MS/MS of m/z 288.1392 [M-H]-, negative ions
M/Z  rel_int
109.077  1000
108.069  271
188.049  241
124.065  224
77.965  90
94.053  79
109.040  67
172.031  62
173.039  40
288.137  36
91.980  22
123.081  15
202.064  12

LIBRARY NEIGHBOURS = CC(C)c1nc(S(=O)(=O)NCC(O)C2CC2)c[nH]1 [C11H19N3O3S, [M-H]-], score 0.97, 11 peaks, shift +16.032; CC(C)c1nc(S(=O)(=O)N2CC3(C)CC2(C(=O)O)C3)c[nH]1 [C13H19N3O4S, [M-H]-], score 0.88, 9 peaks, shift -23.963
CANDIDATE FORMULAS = C12H20F5NO (-0.1 ppm), C12H23N3O3S (+1.6 ppm), C14H21F2NO3 (-8.6 ppm); 18 CHNOPSFCl formulas within 10 ppm
FORMULA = C12H23N3O3S
NAME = 3-{[2-(propan-2-yl)-1H-imidazole-4-sulfonamido]methyl}pentan-3-ol
SMILES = CCC(O)(CC)CNS(=O)(=O)c1c[nH]c(C(C)C)n1
INSTRUMENT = Bruker timsTOF Pro 2
COLLISION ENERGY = 40 eV
CCS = 175.2
